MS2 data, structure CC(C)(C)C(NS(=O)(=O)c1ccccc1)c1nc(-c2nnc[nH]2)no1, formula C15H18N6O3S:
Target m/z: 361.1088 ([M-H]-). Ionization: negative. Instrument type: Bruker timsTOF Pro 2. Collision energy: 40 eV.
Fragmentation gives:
strong (>30%): 108.0309 [C3H2N5-]
medium (5-30%): 93.0201 163.0367 [C5H3N6O-]
weak (<5%): 80.0250 177.1007 240.0766
